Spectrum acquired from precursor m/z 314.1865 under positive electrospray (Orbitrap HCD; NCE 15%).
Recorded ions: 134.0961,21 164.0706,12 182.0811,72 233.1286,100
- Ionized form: [M+H]+
- From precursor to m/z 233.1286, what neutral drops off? C5H7N
- Composition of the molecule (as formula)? C18H23N3O2
- Number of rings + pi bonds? 9
- Which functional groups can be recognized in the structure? amide, pyridine, pyrrolidine
- Deduced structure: CCc1[nH]c(=O)c(C(=O)N2CCCC2c2cccn2C)cc1C
